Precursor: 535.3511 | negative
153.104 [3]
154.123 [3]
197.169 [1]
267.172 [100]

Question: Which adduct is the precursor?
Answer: [2M-H]-
Question: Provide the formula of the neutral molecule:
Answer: C14H24N2O3
Question: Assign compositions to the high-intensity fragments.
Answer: 267.172 C14H23N2O3-; 154.123 C9H16NO-
Question: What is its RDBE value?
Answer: 4
Question: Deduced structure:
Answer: CCC(C)(C)N1CCN(C(=O)C2CC2C(=O)O)CC1
Question: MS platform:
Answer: Bruker timsTOF Pro 2
Question: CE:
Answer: 20/40/60 eV combined
Question: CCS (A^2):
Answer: 230.9
